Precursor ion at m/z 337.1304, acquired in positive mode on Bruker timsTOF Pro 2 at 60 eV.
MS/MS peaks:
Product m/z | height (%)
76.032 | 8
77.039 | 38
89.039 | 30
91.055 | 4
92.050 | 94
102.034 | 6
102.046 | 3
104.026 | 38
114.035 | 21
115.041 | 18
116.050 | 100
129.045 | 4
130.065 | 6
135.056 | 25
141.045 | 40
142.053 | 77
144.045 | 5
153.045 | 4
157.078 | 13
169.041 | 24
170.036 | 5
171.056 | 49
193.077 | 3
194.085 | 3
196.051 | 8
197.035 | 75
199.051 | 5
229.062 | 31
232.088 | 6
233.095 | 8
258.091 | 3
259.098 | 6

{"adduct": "[M+H]+", "neutral_mass": "336.1222", "formula": "C18H16N4O3", "rdbe": "13", "smiles": "COC(=O)c1cc(C(=O)Nc2ccc(C)cn2)n(-c2ccccc2)n1"}
